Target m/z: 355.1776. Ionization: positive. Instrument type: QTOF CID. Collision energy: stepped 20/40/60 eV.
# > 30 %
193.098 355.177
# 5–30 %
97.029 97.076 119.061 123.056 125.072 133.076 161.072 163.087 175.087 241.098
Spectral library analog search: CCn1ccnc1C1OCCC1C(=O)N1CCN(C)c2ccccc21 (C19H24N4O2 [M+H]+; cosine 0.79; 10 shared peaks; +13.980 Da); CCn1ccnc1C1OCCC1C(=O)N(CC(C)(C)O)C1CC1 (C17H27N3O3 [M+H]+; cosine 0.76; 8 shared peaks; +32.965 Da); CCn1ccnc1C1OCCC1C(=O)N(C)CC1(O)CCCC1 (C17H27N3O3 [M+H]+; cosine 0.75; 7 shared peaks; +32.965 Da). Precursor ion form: [M+H]+. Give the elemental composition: C19H22N4O3. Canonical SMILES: CCn1ccnc1C1OCCC1C(=O)N1CC(=O)N(C)c2ccccc21.
